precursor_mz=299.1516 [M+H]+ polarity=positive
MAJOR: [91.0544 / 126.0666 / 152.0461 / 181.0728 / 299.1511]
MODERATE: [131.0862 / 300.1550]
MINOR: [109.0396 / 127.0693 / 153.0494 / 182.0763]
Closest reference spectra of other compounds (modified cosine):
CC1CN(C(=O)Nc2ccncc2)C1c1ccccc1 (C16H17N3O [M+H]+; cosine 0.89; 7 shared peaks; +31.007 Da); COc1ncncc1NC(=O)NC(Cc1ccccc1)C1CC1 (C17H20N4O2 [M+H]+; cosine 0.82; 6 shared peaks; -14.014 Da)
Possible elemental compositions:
C9H18N10S (+2.2 ppm), C10H20F2N4O4 (-3.1 ppm), C8H23ClN8S (-3.9 ppm), C16H18N4O2 (+4.5 ppm), C13H24F2O3S (+9.7 ppm); 29 CHNOPSFCl formulas within 10 ppm
Neutral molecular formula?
C16H18N4O2
Which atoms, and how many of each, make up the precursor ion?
C16H19N4O2+
Identify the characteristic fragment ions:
91.0544 = benzyl/tropylium
What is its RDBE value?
10
Annotation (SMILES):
n1c(NC(=O)N2CC(C)C2c2ccccc2)ccnc1OC
Which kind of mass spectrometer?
Bruker timsTOF Pro 2
Collision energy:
20 eV
